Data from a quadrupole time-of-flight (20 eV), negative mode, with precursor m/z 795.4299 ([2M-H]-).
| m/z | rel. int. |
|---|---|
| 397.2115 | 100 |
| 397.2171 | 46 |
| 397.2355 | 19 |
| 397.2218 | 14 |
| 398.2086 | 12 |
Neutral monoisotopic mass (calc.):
398.2206
Candidate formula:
C23H30N2O4
